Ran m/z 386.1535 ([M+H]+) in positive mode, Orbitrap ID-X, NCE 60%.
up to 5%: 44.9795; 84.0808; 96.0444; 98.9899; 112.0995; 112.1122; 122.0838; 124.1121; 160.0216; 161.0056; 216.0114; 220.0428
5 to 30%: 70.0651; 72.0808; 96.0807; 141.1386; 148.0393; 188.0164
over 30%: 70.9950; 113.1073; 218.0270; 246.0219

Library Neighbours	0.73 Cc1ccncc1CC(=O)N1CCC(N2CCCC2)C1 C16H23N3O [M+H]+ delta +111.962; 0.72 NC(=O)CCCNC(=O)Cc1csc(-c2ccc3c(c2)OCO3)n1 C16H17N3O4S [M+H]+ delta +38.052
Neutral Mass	385.1460
Formula	C20H23N3O3S
Fragments	246.0219 C12H8NO3S+; 218.0270 C11H8NO2S+; 141.1386 C8H17N2+; 113.1073 C6H13N2+; 70.0651 C4H8N+
Groups	amide; tertiary amine; benzene ring; pyrrolidine; thiazole
Smiles	O=C(Cc1csc(-c2ccc3c(c2)OCO3)n1)N1CCC(N2CCCC2)C1
